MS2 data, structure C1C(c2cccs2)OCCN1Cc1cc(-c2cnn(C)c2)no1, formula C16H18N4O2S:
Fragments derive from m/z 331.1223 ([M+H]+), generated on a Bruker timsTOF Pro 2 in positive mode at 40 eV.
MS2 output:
97.0112|658 "C5H5S+"
108.0572|465 "C5H6N3+"
111.0268|545 "C6H7S+"
134.0718|944 "C7H8N3+"
138.0377|999 "C7H8NS+"
162.0690|523
182.0637|986 "C9H12NOS+"
